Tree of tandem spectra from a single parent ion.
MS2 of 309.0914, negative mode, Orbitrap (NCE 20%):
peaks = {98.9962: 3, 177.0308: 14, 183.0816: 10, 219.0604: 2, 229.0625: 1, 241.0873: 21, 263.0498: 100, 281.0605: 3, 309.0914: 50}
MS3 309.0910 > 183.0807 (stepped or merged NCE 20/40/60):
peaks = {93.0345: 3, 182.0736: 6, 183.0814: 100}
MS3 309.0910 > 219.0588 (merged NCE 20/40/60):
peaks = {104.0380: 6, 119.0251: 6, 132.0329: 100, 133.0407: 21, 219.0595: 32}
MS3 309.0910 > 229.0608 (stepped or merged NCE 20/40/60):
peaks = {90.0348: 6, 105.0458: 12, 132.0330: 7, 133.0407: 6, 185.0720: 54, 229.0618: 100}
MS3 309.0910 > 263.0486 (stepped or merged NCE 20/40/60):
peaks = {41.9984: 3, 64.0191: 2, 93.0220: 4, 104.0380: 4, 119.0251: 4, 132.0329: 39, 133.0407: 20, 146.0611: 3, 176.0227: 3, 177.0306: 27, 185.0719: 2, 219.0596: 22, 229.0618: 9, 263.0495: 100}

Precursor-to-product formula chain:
C14H17N2O4S- -(C3H6O3)-> C11H11N2OS-
C14H17N2O4S- -(C2H8OS)-> C12H9N2O3-
C14H17N2O4S- -(C2H6O)-> C12H11N2O3S-
Question: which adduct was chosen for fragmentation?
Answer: [M-H]-
Question: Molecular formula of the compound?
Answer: C14H18N2O4S
Question: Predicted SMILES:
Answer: CCOC(=O)CNC(=O)c1ccnc(OC2CCSC2)c1
